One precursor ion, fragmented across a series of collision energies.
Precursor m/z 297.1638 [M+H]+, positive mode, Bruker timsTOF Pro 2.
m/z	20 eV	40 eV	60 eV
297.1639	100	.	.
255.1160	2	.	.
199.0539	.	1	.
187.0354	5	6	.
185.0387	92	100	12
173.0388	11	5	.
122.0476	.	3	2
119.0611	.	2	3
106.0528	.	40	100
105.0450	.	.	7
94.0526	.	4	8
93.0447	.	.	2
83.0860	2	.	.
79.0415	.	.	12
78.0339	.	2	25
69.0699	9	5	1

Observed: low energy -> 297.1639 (C15H25N2O2S+) base peak; high energy -> 106.0528 (C6H6N2+) base peak.
Q: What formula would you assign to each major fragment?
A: 106.0528 C6H6N2+; 79.0415 C5H5N+; 78.0339 C5H4N+
Q: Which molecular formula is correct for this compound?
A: C15H24N2O2S
Q: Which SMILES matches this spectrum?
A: CC(C)C1CN(c2ccc(S(C)(=O)=O)cn2)C1C(C)C
